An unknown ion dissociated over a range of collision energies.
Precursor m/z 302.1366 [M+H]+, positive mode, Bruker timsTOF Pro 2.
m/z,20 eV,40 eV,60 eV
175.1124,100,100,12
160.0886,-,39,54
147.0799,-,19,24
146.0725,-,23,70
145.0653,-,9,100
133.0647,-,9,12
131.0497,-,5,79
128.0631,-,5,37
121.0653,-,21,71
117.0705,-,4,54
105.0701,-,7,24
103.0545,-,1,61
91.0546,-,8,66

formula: C15H18F3NO2
smiles: c12ccc(OC)cc1CCCC2CNC(=O)CC(F)(F)F
